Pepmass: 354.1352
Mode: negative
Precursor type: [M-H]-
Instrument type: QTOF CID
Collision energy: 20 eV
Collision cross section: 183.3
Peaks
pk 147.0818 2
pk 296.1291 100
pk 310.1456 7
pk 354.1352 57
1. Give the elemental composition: C20H21NO5
2. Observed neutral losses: CO2 (carbon dioxide) to 310.1456
3. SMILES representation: O=C(O)COc1cccc(CNC(=O)CC2CCOc3ccccc32)c1
